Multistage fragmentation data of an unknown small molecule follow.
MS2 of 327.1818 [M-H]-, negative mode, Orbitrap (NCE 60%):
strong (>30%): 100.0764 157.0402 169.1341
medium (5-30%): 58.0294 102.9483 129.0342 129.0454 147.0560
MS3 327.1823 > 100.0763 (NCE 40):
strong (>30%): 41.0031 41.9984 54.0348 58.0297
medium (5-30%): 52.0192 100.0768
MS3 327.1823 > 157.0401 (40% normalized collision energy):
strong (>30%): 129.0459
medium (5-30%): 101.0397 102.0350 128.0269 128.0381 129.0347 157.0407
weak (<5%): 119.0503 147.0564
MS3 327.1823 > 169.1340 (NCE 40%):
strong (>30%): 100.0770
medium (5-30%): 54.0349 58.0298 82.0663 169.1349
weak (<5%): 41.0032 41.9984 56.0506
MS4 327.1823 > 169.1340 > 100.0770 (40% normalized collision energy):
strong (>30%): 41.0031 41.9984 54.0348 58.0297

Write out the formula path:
C18H23N4O2- -(C13H13N3O)-> C5H10NO-
C18H23N4O2- -(C9H18N2O)-> C9H5N2O-
C18H23N4O2- -(C9H6N2O)-> C9H17N2O- -(C4H7N)-> C5H10NO-
What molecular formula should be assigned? C18H24N4O2. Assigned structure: C(=O)(NCCC)C1CCCN(C(=O)Cc2ccc3cn[nH]c3c2)C1.
